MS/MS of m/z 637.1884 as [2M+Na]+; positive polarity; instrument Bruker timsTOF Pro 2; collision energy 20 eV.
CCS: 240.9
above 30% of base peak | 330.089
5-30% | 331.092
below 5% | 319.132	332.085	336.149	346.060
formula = C14H17N3O3S
rdbe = 8
